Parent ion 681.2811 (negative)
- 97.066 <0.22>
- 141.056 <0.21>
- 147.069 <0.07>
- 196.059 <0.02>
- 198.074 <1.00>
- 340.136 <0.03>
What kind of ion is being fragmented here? [2M-H]-. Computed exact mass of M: 341.1439. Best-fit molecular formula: C17H21F2NO4. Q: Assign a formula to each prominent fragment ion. 198.074 C10H10F2NO-, 141.056 C7H9O3-, 97.066 C6H9O-. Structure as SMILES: CC(C)(CC(=O)O)CC(=O)N1CCCc2cc(OC(F)F)ccc21. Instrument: Bruker timsTOF Pro 2. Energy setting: 60 eV. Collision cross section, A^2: 243.5.
